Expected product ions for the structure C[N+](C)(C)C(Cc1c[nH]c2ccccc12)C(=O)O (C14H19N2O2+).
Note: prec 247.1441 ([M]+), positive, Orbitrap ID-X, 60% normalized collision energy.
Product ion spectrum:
mz,intensity
44.049,31
60.080,421
91.054,61
115.054,86
117.057,20
117.070,66
118.065,999
142.065,78
143.073,164
144.081,196
146.060,468
170.060,70
